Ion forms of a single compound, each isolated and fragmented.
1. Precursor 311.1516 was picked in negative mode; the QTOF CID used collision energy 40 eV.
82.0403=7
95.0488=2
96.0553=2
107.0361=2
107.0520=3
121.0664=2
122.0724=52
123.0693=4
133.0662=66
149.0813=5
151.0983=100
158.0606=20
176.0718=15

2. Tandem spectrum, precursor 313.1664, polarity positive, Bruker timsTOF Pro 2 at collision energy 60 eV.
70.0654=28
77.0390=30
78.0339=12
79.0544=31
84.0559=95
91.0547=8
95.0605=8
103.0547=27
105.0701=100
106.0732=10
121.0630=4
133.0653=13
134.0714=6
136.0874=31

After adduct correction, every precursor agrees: 312.1589 from 311.1516 as [M-H]-; 312.1591 from 313.1664 as [M+H]+.
So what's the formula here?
C17H20N4O2
Major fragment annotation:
from the [M-H]- precursor, 176.0718 C10H10NO2-; 158.0606 C10H8NO-; 151.0983 C7H11N4-; 133.0662 C9H9O-; 122.0724 C6H8N3-
Any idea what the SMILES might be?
Cc1nc(C2CCCN2C(=O)C2COc3ccccc3C2)n[nH]1
